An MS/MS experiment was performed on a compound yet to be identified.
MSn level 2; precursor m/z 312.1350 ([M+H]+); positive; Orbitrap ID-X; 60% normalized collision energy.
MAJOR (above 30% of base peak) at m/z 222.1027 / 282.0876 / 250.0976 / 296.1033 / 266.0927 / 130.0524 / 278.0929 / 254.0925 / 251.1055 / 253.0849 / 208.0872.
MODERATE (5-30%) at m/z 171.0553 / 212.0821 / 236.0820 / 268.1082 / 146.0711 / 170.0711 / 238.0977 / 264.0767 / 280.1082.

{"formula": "C17H17N3O3", "smiles": "COc1cc(Nc2ncnc3ccccc23)cc(OC)c1OC"}
